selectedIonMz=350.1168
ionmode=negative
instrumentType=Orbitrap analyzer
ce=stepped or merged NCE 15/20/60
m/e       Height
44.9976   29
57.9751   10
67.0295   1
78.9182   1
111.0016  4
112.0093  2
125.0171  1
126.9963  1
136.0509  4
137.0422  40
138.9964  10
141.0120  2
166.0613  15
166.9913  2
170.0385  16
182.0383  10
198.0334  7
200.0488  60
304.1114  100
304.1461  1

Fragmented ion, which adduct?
[M+HCOO]-
Report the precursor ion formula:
C16H20N3O4S-
Assign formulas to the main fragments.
304.1114 C15H18N3O2S-, 200.0488 C7H10N3O2S-, 198.0334 C7H8N3O2S-, 182.0383 C7H8N3OS-, 170.0385 C6H8N3OS-, 166.0613 C7H8N3O2-, 138.9964 C5H3N2OS-, 137.0422 C8H9S-
What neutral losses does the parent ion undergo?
CH2O2 (formic acid from the adduct) to 304.1114
Predicted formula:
C15H19N3O2S
Which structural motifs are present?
amide, alcohol, thioether, benzene ring, imidazole
Suggested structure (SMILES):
CNC(=O)Cn1c(CO)cnc1SCc1ccccc1C
